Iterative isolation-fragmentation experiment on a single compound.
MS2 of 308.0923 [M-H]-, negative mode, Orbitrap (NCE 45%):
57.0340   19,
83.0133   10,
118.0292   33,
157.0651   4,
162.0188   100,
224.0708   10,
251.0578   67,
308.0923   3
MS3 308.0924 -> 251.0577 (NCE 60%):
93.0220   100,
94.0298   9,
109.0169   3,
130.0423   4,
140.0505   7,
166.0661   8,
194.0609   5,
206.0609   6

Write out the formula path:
C18H14NO4- -(C3H5O)-> C15H9NO3-
FORMULA	C18H15NO4
SMILES	CC(=O)CC(c1ccccc1)c1c(O)c2ncccc2oc1=O
